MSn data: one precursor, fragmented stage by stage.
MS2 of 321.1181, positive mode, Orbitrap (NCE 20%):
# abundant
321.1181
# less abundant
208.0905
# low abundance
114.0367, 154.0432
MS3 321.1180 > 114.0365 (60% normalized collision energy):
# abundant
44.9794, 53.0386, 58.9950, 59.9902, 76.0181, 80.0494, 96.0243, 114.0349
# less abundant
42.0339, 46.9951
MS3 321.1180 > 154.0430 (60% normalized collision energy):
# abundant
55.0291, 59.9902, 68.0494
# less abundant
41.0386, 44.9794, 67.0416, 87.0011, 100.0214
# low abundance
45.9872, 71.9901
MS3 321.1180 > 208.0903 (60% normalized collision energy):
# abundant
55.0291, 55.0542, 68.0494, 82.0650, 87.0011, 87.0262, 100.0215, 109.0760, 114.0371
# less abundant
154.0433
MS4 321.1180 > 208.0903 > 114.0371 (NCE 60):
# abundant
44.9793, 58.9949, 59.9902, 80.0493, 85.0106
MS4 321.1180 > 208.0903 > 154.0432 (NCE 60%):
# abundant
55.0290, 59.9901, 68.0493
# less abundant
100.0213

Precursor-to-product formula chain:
C15H18FN4OS+ -(C9H10FNO)-> C6H8N3S+
C15H18FN4OS+ -(C5H4FNO)-> C10H14N3S+ -(C4H6)-> C6H8N3S+
1. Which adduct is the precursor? [M+H]+
2. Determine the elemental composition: C15H17FN4OS
3. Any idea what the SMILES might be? Fc1ccc(OCC2CCN(c3nc(C4CC4)ns3)C2)nc1
